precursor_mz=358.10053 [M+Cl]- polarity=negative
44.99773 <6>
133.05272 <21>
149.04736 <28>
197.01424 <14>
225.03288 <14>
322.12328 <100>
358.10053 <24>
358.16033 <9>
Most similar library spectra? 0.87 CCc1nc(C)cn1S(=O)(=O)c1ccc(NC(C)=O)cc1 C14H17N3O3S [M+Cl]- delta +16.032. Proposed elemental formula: C15H21N3O3S. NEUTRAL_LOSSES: ClH (hydrogen chloride) to 322.12328. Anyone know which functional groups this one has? amide, tertiary amine, sulfonamide, benzene ring, pyrrolidine. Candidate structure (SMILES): CC(=O)Nc1ccc(S(=O)(=O)N2CC(N3CCCC3)C2)cc1. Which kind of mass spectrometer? Orbitrap ID-X. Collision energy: merged NCE 15/20/60.
